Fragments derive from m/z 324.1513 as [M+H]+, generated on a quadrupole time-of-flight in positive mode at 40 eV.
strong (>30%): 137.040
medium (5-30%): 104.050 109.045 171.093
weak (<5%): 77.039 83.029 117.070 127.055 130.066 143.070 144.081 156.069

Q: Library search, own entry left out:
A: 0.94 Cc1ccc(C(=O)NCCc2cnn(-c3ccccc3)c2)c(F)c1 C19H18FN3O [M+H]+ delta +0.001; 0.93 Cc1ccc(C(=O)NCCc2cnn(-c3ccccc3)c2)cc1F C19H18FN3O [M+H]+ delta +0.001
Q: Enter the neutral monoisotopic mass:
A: 323.1434
Q: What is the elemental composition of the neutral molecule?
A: C19H18FN3O
Q: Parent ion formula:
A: C19H19FN3O+
Q: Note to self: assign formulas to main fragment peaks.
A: 144.081 C10H10N+, 137.040 C8H6FO+, 109.045 C7H6F+, 104.050 C7H6N+, 77.039 C6H5+
Q: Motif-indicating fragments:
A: 109.045 = fluorobenzyl, 77.039 = phenyl
Q: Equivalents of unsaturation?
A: 12
Q: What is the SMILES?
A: c1cccc(-n2cc(CCNC(=O)c3cccc(C)c3F)cn2)c1
